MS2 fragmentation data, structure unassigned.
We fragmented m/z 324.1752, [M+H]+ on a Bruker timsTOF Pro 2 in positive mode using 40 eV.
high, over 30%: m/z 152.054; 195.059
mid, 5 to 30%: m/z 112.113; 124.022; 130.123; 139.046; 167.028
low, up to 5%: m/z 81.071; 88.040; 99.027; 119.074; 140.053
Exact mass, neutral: 323.1667. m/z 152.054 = C8H10NS+. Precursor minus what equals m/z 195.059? C7H15NO. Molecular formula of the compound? C16H25N3O2S. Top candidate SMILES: CN(CC1CCCC1O)C(=O)NCCc1nc(C2CC2)cs1. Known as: 1-[2-(4-cyclopropyl-1,3-thiazol-2-yl)ethyl]-3-[(2-hydroxycyclopentyl)methyl]-3-methylurea.
